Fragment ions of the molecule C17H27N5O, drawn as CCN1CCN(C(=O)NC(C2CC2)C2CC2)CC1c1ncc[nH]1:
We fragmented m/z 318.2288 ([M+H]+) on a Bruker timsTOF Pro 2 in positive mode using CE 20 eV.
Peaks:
67.055 (7), 69.045 (3), 93.071 (4), 95.086 (87), 111.092 (4), 113.108 (43), 156.114 (26), 163.124 (55), 181.145 (100), 207.186 (3), 224.151 (4), 250.192 (26), 275.223 (11), 301.202 (4), 318.229 (51)
Ion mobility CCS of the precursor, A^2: 177.9
